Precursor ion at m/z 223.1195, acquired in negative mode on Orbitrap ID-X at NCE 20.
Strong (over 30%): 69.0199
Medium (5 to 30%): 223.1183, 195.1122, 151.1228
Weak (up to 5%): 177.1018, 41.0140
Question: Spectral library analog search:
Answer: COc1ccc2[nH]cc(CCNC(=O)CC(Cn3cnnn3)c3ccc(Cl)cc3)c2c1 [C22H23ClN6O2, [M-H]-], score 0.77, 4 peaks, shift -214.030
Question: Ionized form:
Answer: [M-H]-
Question: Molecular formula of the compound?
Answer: C10H16N4O2
Question: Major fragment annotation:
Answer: 69.0199 CHN4-
Question: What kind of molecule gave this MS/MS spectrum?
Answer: Organoheterocyclic compounds > Azoles > Tetrazoles
Question: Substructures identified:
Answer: carboxylic acid
Question: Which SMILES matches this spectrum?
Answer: n1nncn1CC1(CC(=O)O)CCCCC1
